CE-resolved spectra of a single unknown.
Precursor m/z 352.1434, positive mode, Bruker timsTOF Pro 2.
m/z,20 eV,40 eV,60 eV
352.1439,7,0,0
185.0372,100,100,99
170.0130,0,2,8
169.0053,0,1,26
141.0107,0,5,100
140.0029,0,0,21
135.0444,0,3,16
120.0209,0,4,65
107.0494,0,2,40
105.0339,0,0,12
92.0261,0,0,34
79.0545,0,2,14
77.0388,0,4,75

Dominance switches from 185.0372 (C9H10ClO2+) to 141.0107 (C7H6ClO+) across the collision energy range.
ADDUCT	[M+H]+
FRAGMENTS	185.0372 C9H10ClO2+; 169.0053 C8H6ClO2+; 141.0107 C7H6ClO+; 135.0444 C8H7O2+; 107.0494 C7H7O+; 105.0339 C7H5O+; 77.0388 C6H5+
FORMULA	C17H22ClN3O3
SMILES	COc1cc(CNc2nnc(CC3CCCC3)o2)cc(Cl)c1OC
